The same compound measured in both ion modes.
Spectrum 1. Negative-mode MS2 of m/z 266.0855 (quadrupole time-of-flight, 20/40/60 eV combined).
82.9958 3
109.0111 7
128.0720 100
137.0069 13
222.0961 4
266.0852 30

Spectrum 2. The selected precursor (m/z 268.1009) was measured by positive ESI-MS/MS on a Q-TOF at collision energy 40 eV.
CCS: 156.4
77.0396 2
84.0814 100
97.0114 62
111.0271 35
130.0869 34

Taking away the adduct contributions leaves 267.0928 from 266.0855 as [M-H]-, 267.0936 from 268.1009 as [M+H]+.
Deduce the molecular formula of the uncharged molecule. C13H17NO3S
Major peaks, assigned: from the [M-H]- precursor, 222.0961 C12H16NOS-; 137.0069 C7H5OS-; 128.0720 C6H10NO2-; 109.0111 C6H5S-; 82.9958 C4H3S-
Give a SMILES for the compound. O=C(O)C1CCCCN1C(=O)CCc1ccsc1
